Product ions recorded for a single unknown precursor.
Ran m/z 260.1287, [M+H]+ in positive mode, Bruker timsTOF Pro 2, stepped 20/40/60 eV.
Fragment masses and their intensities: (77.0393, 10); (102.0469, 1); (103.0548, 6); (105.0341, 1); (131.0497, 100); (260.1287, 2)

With [M+H]+ as the ion type, we get M = 260.1287 - 1.0073 = 259.1214.
Mass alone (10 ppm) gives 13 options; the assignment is C15H17NO3, error +2.2 ppm, RDBE 8.
Which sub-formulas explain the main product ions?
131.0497 C9H7O+, loss of C6H11NO2
103.0548 C8H7+, loss of C7H11NO3
77.0393 C6H5+, loss of C9H13NO3; phenyl
Our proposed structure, O=C(O)C1CCCN(Cc2cc3ccccc3o2)C1, matches the formula C15H17NO3.
